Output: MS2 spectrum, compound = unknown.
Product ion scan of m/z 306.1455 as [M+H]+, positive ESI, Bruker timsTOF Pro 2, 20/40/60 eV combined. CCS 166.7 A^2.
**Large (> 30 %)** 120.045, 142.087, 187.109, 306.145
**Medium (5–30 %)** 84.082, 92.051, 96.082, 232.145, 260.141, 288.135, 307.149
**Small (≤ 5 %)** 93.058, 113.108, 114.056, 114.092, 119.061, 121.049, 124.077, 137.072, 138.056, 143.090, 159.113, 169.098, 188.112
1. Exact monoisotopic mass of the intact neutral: 305.1376
2. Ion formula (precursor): C15H20N3O4+
3. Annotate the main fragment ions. 187.109 C8H15N2O3+, 142.087 C7H12NO2+, 120.045 C7H6NO+
4. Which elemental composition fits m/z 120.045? C7H6NO+
5. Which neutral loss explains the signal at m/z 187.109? C7H5NO
6. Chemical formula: C15H19N3O4
7. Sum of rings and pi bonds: 8
8. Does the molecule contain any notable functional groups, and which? carboxylic acid, amide, lactam, pyridine
9. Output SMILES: O=C(O)CN1CCCCC(NC(=O)Cc2cccnc2)C1=O
10. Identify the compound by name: 2-{2-oxo-3-[2-(pyridin-3-yl)acetamido]azepan-1-yl}acetic acid
